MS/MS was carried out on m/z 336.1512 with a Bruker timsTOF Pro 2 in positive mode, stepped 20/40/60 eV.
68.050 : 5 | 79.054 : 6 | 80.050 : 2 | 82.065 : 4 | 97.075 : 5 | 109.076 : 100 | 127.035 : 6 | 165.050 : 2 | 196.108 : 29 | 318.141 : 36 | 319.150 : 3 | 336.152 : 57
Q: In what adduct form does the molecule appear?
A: [M+H]+
Q: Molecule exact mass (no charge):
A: 335.1445
Q: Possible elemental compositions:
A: C14H23ClF5N (0.0 ppm), C17H19F2N3O2 (-1.8 ppm), C12H17N9O3 (-4.5 ppm); 44 CHNOPSFCl formulas within 10 ppm
Q: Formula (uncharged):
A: C17H19F2N3O2
Q: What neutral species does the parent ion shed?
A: H2O (water) to 318.141
Q: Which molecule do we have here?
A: 1-[2-(3,4-difluorophenyl)-4-hydroxypyrrolidin-1-yl]-2-(3,5-dimethyl-1H-pyrazol-1-yl)ethan-1-one
Q: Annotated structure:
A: Cc1cc(C)n(CC(=O)N2CC(O)CC2c2ccc(F)c(F)c2)n1
